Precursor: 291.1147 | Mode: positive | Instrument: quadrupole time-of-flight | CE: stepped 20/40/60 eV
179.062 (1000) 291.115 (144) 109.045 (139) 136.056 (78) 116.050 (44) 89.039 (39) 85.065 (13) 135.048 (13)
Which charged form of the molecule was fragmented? [M+H]+. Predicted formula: C15H15FN2O3. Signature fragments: 109.045 = fluorobenzyl. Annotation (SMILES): C1CC(C(=O)Nc2nc(-c3ccccc3F)co2)CCO1.
